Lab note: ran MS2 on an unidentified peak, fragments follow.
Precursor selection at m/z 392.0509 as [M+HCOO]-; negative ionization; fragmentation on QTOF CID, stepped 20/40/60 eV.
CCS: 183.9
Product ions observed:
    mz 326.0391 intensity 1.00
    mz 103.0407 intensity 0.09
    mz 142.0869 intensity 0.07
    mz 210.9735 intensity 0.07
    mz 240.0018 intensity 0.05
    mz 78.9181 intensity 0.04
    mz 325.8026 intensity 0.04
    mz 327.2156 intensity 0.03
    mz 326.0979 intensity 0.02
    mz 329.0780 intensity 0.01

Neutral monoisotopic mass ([M+HCOO]-): 392.0509 - 44.9982 = 347.0527 Da
The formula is C14H19BrFNO3 (-1.5 ppm, RDBE 5).
My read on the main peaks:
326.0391 C14H17BrNO3-, loss of CH3FO2
240.0018 C10H11BrNO-, loss of C5H9FO4
142.0869 C7H12NO2-, loss of C8H8BrFO3
78.9181 Br-, loss of C15H20FNO5; bromide
Substructures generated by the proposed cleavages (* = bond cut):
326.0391 *c1ccc(Br)cc1CC(CO)CNC(=O)COCC
240.0018 *NCC(CO)Cc1cc(Br)ccc1*
With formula C14H19BrFNO3, the structure that explains the spectrum is c1(Br)ccc(F)c(CC(CO)CNC(=O)COCC)c1.
